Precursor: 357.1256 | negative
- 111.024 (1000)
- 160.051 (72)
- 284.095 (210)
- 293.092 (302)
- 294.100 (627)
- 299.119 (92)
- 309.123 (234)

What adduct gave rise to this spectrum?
[M-H]-
Formula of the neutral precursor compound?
C19H19FN2O4
Main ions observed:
309.123 C18H17N2O3-, 299.119 C17H16FN2O2-, 294.100 C17H14N2O3-, 293.092 C17H13N2O3-
Candidate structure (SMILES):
COc1ccc(NC(=O)COc2ccccc2F)cc1N1CCCC1=O
Substance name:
2-(2-fluorophenoxy)-N-[4-methoxy-3-(2-oxopyrrolidin-1-yl)phenyl]acetamide
MS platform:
Orbitrap ID-X
Energy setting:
30% (normalized)
